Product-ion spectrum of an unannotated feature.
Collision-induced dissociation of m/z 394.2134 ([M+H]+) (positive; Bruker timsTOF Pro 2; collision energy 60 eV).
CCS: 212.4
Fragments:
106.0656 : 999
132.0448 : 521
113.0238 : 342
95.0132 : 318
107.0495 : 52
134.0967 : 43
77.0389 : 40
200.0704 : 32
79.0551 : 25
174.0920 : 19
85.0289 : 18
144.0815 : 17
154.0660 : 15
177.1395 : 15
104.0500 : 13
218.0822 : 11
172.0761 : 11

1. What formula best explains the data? C23H27N3O3
2. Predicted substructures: carboxylic acid, amide, tertiary amine, aniline nitrogen, benzene ring, piperazine
3. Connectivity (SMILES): Cc1cccc(N2CCN(Cc3ccc(NC(=O)C4(C(=O)O)CC4)cc3)CC2)c1
4. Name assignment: 1-[(4-{[4-(3-methylphenyl)piperazin-1-yl]methyl}phenyl)carbamoyl]cyclopropane-1-carboxylic acid
